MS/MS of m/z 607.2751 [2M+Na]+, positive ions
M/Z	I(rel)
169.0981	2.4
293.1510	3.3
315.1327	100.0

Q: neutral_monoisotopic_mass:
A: 292.1423
Q: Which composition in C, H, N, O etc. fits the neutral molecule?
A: C15H20N2O4
Q: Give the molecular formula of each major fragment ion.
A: 315.1327 C15H20N2NaO4+
Q: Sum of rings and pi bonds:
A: 7
Q: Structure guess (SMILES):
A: C(C)N1CCN(CCOc2cccc(OC)c2)C(=O)C1=O
Q: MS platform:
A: Bruker timsTOF Pro 2
Q: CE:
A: 40 eV
Q: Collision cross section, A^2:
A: 241.4
